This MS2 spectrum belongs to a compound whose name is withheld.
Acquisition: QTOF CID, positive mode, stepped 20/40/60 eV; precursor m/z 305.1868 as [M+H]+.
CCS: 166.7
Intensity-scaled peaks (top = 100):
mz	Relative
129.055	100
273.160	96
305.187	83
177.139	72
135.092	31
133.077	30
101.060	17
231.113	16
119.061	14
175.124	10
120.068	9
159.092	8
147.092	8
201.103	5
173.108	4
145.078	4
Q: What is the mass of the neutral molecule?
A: 304.1787
Q: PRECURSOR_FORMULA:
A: C17H25N2O3+
Q: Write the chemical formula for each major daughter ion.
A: 273.160 C16H21N2O2+; 177.139 C11H17N2+; 129.055 C6H9O3+
Q: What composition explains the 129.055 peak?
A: C6H9O3+
Q: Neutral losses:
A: CH4O (methanol) to 273.160
Q: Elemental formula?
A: C17H24N2O3
Q: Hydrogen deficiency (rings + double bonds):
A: 7
Q: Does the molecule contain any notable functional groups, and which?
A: ester; amide; methoxy; aniline nitrogen; benzene ring
Q: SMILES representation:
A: N1(C)CCC(C)N(C(=O)C(C)CC(=O)OC)c2ccccc21
